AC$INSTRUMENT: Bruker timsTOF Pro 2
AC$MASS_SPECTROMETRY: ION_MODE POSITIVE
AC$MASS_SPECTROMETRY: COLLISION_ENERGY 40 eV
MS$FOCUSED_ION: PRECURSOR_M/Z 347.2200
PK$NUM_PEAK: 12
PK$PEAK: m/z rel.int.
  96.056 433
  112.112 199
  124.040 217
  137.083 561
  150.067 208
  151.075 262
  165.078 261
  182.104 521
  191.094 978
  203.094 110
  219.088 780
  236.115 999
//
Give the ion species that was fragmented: [M+H]+
Neutral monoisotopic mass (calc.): 346.2117
Give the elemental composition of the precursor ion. C17H27N6O2+
What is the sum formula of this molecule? C17H26N6O2
Rings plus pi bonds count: 8
Structure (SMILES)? Cc1nnc2n1CC(C(N)=O)N(C(=O)C1CN(C3CCCCC3)C1)C2
Identify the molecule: 7-(1-cyclohexylazetidine-3-carbonyl)-3-methyl-5H,6H,7H,8H-[1,2,4]triazolo[4,3-a]pyrazine-6-carboxamide
